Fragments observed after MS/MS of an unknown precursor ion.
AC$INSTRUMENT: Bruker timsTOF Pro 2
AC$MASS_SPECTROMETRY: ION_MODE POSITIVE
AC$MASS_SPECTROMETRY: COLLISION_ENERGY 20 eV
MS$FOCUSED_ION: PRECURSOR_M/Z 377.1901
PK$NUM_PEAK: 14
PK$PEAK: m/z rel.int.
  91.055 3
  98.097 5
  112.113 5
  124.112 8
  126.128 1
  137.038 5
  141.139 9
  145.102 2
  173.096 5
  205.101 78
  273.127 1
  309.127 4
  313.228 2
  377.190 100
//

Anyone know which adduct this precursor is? [M+H]+. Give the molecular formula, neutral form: C20H28N2O3S. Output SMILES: O=C(CC1CC(c2ccccc2)C1)N1CC(S(=O)(=O)NC2CCCC2)C1.
